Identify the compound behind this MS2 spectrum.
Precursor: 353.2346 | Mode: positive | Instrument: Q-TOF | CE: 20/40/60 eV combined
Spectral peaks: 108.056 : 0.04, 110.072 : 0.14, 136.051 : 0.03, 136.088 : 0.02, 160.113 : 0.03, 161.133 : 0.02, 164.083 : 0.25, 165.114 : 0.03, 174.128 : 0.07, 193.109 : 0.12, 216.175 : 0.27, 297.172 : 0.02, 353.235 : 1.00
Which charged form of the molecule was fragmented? [M+H]+. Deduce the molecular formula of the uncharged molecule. C21H28N4O. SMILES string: Cn1cc(N2CCC(N3CCc4ccc(C(C)(C)C)cc4C3)C2=O)cn1.
